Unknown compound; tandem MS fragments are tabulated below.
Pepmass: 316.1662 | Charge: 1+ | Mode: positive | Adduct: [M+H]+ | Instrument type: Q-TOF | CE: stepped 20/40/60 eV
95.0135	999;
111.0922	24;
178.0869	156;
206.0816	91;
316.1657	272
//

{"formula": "C17H21N3O3", "smiles": "CC(c1noc(C2CCN(C(=O)c3ccoc3)CC2)n1)C1CC1"}
